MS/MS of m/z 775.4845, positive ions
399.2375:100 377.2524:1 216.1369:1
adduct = [2M+Na]+
formula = C20H32N4O3
fragments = 399.2375 C20H32N4NaO3+
smiles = CCOCC1(C(=O)N2CCCC(N(C)C(=O)c3ccn(C(C)C)n3)C2)CC1
name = N-{1-[1-(ethoxymethyl)cyclopropanecarbonyl]piperidin-3-yl}-N-methyl-1-(propan-2-yl)-1H-pyrazole-3-carboxamide
instrument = Bruker timsTOF Pro 2
collision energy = 60 eV
ccs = 284.4
